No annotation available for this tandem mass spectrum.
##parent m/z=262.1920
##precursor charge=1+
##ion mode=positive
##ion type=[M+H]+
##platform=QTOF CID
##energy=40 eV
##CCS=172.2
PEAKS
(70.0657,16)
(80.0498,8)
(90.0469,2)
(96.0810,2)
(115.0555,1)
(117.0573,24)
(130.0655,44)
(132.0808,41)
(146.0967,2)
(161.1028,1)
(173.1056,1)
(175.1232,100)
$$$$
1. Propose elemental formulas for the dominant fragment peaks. 175.1232 C11H15N2+; 132.0808 C9H10N+; 130.0655 C9H8N+; 117.0573 C8H7N+; 70.0657 C4H8N+
2. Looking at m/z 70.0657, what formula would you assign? C4H8N+
3. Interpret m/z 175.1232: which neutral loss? C4H9NO
4. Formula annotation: C15H23N3O
5. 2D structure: CCCNC(=O)CN1CCC(c2ccncc2)CC1
